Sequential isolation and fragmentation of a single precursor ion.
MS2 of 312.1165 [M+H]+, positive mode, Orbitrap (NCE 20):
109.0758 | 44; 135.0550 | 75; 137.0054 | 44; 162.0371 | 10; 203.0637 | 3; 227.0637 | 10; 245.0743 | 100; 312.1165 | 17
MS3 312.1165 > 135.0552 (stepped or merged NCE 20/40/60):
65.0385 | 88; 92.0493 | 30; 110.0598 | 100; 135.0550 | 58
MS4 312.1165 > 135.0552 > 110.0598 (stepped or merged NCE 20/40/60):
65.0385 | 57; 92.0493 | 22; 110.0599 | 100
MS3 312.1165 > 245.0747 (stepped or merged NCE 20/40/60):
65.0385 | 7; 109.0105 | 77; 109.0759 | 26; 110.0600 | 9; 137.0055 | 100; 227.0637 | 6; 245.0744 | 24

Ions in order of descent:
C17H18N3OS+ -(C10H11NS)-> C7H7N2O+
C17H18N3OS+ -(C4H5N)-> C13H13N2OS+
{"formula": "C17H17N3OS", "name": "EiM08-39258", "smiles": "O=C(CC(c1ccsc1)n1cccc1)NCc1ccccn1"}
